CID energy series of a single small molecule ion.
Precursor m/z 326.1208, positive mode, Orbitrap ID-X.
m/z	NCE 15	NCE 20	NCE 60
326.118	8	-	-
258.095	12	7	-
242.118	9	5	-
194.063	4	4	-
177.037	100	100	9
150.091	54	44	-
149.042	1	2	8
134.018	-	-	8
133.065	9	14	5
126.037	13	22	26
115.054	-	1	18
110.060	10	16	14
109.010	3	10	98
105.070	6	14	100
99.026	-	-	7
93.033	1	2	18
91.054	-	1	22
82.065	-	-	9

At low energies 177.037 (C10H9OS+) dominates the spectrum; 105.070 (C8H9+) does so at high energies.
1. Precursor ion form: [M+H]+
2. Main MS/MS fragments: 258.095 C15H16NOS+; 177.037 C10H9OS+; 150.091 C9H12NO+; 133.065 C9H9O+; 126.037 C6H8NS+; 115.054 C9H7+; 110.060 C6H8NO+; 109.010 C6H5S+
3. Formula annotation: C19H19NO2S
4. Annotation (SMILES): O=C(CCc1ccccc1)NCC(c1ccco1)c1cccs1
5. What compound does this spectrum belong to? N-[2-(furan-2-yl)-2-(thiophen-2-yl)ethyl]-3-phenylpropanamide
